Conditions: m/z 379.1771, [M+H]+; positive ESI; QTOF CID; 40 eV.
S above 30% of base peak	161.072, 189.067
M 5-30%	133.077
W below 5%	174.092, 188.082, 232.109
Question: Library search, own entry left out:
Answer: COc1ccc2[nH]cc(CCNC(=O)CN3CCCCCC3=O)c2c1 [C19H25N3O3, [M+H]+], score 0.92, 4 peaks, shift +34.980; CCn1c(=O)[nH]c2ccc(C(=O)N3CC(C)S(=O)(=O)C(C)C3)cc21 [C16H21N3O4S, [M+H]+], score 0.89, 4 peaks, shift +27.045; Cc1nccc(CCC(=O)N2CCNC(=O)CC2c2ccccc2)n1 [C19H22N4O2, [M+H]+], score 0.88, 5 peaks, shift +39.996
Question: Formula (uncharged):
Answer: C21H22N4O3
Question: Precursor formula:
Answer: C21H23N4O3+
Question: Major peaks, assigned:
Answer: 189.067 C10H9N2O2+, 161.072 C9H9N2O+, 133.077 C8H9N2+
Question: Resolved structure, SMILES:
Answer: CC1CC(NC(=O)c2ccc3oc(N(C)C)nc3c2)C(=O)N1c1ccccc1
